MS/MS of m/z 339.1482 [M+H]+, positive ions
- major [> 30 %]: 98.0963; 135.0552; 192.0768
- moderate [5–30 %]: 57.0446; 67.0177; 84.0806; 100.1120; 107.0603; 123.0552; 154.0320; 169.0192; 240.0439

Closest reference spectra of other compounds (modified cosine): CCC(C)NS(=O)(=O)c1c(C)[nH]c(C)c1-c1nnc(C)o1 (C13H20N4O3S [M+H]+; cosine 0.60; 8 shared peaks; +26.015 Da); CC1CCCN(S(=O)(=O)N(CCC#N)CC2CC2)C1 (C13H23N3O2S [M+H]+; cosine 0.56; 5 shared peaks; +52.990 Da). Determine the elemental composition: C15H22N4O3S. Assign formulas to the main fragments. 240.0439 C9H10N3O3S+; 169.0192 C7H7NO2S+; 100.1120 C6H14N+; 98.0963 C6H12N+; 84.0806 C5H10N+. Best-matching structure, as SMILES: Cc1nnc(-c2c(C)[nH]c(C)c2S(=O)(=O)N2CCCC(C)C2)o1. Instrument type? Orbitrap ID-X. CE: NCE 60.
